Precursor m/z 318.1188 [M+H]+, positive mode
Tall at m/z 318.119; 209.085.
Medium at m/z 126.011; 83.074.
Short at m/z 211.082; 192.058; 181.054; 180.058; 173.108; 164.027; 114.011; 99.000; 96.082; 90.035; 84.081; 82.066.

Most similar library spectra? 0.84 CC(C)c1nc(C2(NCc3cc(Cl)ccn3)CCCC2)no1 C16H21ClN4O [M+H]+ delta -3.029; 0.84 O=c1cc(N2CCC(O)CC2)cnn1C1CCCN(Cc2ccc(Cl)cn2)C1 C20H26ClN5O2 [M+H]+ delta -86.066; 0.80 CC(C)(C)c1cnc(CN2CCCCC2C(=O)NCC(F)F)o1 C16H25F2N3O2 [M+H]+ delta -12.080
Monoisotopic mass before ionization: 317.1106
Which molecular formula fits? C14H18ClF2N3O
Main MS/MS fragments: 96.082 C6H10N+, 83.074 C5H9N+, 82.066 C5H8N+
SMILES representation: C(c1ncccc1Cl)N1CCCCC1C(=O)NCC(F)F
Assigned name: (2S)-1-[(3-chloropyridin-2-yl)methyl]-N-(2,2-difluoroethyl)piperidine-2-carboxamide
Which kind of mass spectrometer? Bruker timsTOF Pro 2
CE: 20/40/60 eV combined
CCS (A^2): 168.3
